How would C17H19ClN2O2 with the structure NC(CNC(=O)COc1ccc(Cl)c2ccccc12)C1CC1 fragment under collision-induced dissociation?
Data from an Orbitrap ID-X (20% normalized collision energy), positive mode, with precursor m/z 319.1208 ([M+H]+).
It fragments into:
major (30-100%): m/z 302.095 [C17H17ClNO2+] 84.081 [C5H10N+] 125.083 [C7H11NO+]
moderate (5-30%): m/z 191.026 [C11H8ClO+] 67.054 [C5H7+] 219.021 [C12H8ClO2+] 180.984 [C12H2Cl+] 96.081 [C6H10N+]
minor (0-5%): m/z 69.070 [C5H9+] 319.121 [C17H20ClN2O2+] 266.118 [C17H16NO2+] 248.048 [C13H11ClNO2+] 157.065 [C11H9O+] 84.044 [C4H6NO+] 96.044 [C5H6NO+]
